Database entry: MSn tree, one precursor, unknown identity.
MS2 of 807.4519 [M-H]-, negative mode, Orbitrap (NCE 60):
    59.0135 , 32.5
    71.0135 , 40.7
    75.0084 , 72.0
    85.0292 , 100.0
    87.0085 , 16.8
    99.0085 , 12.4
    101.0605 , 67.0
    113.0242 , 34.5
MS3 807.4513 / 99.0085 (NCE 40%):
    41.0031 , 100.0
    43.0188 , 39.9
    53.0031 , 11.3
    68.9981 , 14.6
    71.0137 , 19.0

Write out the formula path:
C43H67O14-, minus C39H64O11 gives C4H3O3-
{"formula": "C43H68O14", "class": "Prenol lipids / Terpene glycosides", "smiles": "CCC(C)C(=O)OC1C(O)C2(COC(C)=O)C(O)CC3(C)C(=CCC4C5(C)CCC(OC6OC(C(=O)O)C(O)C(O)C6O)C(C)(CO)C5CCC43C)C2CC1(C)C", "name": "Gymnemic acid II"}
